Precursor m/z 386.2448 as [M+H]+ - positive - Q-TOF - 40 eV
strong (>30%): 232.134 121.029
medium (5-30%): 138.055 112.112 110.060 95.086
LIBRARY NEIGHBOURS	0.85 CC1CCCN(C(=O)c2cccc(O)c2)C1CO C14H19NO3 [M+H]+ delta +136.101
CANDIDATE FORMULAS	C22H31N3O3 (+2.5 ppm), C20H28FN7 (-3.9 ppm), C17H37FNO5P (-4.7 ppm), C15H36FN5OS2 (+7.8 ppm); 44 CHNOPSFCl formulas within 10 ppm
FORMULA	C22H31N3O3
PRECURSOR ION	C22H32N3O3+
FRAGMENTS	232.134 C14H18NO2+; 138.055 C7H8NO2+; 121.029 C7H5O2+; 112.112 C7H14N+; 110.060 C6H8NO+; 95.086 C7H11+
GROUPS	amide, tertiary amine, benzene ring
SMILES	n1oc(C)c(COc2ccc(C(=O)NCC3(N(C)C)CCCCC3)cc2)c1C
